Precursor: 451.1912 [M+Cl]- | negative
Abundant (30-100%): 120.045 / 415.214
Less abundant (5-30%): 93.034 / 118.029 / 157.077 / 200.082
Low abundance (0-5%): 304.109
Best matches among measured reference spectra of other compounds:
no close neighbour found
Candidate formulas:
C25H28N4O2 (+1.4 ppm), C21H33FO7 (+1.8 ppm), C19H38F2O3S2 (-3.0 ppm), C15H29FN10OS (-3.0 ppm); 46 CHNOPSFCl formulas within 5 ppm
Composition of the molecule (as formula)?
C25H28N4O2
Neutral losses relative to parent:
ClH (hydrogen chloride) to 415.214
Identify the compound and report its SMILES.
Cc1[nH]c(-c2ccccc2)nc1C(=O)NC1CC2(CCN(C)CC2)Oc2ccccc21
Which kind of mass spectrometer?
Orbitrap ID-X, MSn scans merged into one pseudo-MS2
Collision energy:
NCE 15/20/40/60 merged
